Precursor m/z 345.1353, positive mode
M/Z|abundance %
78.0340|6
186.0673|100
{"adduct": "[M+H-NH3]+", "formula": "C20H19N5O2", "rdbe": "14", "smiles": "Cc1c(C(=O)N2Cc3ccccc3CC2C(N)=O)cnn1-c1ccccn1", "instrument": "Bruker timsTOF Pro 2", "collision_energy": "40 eV", "ccs": "182.1"}
